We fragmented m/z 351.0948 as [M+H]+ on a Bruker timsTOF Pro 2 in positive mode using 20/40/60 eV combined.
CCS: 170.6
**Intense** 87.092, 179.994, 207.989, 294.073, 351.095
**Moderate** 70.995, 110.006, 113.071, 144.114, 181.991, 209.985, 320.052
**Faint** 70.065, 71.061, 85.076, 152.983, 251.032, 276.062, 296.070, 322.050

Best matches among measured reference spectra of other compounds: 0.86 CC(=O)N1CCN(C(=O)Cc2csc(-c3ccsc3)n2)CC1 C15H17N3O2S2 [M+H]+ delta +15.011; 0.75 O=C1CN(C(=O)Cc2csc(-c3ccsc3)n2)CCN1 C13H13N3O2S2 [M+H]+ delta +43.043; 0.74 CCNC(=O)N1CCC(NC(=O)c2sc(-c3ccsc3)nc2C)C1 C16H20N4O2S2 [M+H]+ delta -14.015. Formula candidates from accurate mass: C12H19N2O8P (-1.1 ppm), C15H18N4O2S2 (+1.2 ppm), C11H23FO7S2 (+1.7 ppm), C14H14N4O7 (+3.6 ppm), C13H9F3N8O (+6.8 ppm); 118 CHNOPSFCl formulas within 10 ppm. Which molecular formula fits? C15H18N4O2S2. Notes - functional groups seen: amide; urea; piperazine; thiophene; thiazole. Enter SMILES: CNC(=O)N1CCN(C(=O)Cc2csc(-c3ccsc3)n2)CC1. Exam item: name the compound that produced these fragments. N-methyl-4-{2-[2-(thiophen-3-yl)-1,3-thiazol-4-yl]acetyl}piperazine-1-carboxamide.
